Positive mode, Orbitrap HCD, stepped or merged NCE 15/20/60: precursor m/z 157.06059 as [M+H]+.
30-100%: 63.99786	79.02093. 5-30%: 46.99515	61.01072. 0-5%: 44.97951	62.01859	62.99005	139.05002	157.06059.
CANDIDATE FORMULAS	C4H10F2N2S (+0.2 ppm), C6H8N2O3 (-1.1 ppm)
FORMULA	C6H8N2O3
FRAGMENTS	139.05002 C6H7N2O2+
GROUPS	carboxylic acid; methoxy; pyrazole
SMILES	COc1cc(C(=O)O)nn1C
